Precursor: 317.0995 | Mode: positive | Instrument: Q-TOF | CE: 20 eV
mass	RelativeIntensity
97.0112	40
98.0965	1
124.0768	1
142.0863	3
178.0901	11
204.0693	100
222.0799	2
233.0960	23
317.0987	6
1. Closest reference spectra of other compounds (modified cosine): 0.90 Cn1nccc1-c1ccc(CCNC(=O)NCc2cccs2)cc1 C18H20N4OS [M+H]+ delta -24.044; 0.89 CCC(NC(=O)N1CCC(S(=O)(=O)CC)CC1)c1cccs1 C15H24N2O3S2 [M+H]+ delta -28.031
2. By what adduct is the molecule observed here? [M+H]+
3. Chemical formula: C13H20N2O3S2
4. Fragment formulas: 233.0960 C9H17N2O3S+; 204.0693 C8H14NO3S+; 97.0112 C5H5S+
5. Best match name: 4-methanesulfonyl-N-[(thiophen-2-yl)methyl]azepane-1-carboxamide
6. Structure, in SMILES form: CS(=O)(=O)C1CCCN(C(=O)NCc2cccs2)CC1
